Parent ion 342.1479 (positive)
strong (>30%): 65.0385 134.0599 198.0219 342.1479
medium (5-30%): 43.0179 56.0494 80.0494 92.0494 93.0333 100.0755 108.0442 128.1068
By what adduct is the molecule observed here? [M+H]+. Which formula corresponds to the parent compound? C15H23N3O4S. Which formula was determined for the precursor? C15H24N3O4S+. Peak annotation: 198.0219 C8H8NO3S+; 134.0599 C8H8NO+; 128.1068 C7H14NO+; 100.0755 C5H10NO+; 92.0494 C6H6N+; 80.0494 C5H6N+; 65.0385 C5H5+; 56.0494 C3H6N+. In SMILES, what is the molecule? CC(=O)Nc1ccc(S(=O)(=O)NCCCN2CCOCC2)cc1. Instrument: Orbitrap ID-X, MSn scans merged into one pseudo-MS2. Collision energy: NCE 20/40/45/60 merged.
